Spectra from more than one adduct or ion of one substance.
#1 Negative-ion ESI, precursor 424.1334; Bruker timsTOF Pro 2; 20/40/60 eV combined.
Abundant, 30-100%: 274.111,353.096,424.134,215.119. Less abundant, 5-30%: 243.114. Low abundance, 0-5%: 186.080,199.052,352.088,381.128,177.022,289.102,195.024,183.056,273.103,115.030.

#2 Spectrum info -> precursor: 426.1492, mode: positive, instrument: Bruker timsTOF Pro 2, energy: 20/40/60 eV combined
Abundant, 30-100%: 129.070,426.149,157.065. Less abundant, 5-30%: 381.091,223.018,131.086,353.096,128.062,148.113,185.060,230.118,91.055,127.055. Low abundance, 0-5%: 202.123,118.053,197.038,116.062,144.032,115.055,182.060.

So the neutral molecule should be 425.1407 from 424.1334 as [M-H]-; 425.1419 from 426.1492 as [M+H]+.
{"formula": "C22H23N3O4S", "fragments": "from the [M-H]- precursor, 353.096 C19H17N2O3S-, 199.052 C11H7N2O2-", "smiles": "CCN1C(=O)CC(c2nc(-c3ccc(S(C)(=O)=O)cc3)no2)C1c1cccc(C)c1"}
